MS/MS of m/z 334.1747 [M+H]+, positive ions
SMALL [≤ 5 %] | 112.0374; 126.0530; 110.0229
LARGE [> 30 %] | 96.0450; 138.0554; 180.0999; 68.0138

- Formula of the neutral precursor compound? C15H22F3N3O2
- Annotate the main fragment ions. 180.0999 C8H13F3N+; 138.0554 C7H8NO2+; 112.0374 C3H5F3N+
- Structure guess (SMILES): CCc1noc(C)c1C(=O)NCC1CCN(CC(F)(F)F)CC1
- Instrument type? Bruker timsTOF Pro 2
- Collision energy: 40 eV
- CCS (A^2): 174.2
